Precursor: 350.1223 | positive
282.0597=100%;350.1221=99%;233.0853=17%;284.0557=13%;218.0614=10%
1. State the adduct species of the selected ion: [M+Na]+
2. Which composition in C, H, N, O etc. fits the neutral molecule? C16H25NO2S2
3. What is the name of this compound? 2-(cyclopentanesulfinyl)-N-[2,2-dimethyl-1-(thiophen-2-yl)propyl]acetamide
4. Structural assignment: CC(C)(C)C(NC(=O)CS(=O)C1CCCC1)c1cccs1
5. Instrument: Bruker timsTOF Pro 2
6. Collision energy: 20/40/60 eV combined
7. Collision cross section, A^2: 181.2
